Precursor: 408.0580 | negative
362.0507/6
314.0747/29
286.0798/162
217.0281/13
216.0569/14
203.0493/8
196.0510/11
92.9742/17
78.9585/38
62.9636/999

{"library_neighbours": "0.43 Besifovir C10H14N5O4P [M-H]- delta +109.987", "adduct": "[M-H]-", "candidate_formulas": "C14H15F3N3O6P (+0.5 ppm), C14H21ClF4NO2PS (-0.6 ppm), C14H18F2N3O5PS (-4.9 ppm); 116 CHNOPSFCl formulas within 5 ppm", "formula": "C14H15F3N3O6P", "precursor_ion": "C14H14F3N3O6P-", "diagnostic_ions": "78.9585 = metaphosphate", "class": "Organoheterocyclic compounds > Diazanaphthalenes > Benzodiazines", "smiles": "O=c1c(=O)[nH]c2cc(C(F)(F)F)c(N3CCOCC3)cc2n1CP(=O)(O)O", "name": "Fanapanel", "instrument": "Orbitrap ID-X", "collision_energy": "60% (normalized)"}
